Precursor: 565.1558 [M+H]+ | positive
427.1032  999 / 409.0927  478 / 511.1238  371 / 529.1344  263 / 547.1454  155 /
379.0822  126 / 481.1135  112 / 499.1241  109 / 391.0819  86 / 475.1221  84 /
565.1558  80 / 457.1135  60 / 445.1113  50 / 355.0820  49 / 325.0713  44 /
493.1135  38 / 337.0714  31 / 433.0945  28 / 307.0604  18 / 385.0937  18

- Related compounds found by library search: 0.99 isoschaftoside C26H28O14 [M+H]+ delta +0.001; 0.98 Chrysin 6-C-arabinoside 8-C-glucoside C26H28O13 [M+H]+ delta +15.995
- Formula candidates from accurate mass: C32H20N8OS (+0.8 ppm), C13H33Cl2F2N10O4PS (-0.8 ppm), C26H28O14 (+1.1 ppm); 382 CHNOPSFCl formulas within 5 ppm
- Formula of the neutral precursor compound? C26H28O14
- Can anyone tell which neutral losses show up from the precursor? H2O (water) to 547.1454, H4O2 (two waters) to 529.1344
- What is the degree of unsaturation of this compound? 13
- Assign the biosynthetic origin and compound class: Shikimates and Phenylpropanoids > Flavonoids
- Functional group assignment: phenol; alcohol; benzene ring
- Resolved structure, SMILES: O=c1cc(-c2ccc(O)cc2)oc2c(C3OCC(O)C(O)C3O)c(O)c(C3OC(CO)C(O)C(O)C3O)c(O)c12
- Best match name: Schaftoside
- Which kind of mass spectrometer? Orbitrap ID-X
- CE: NCE 20
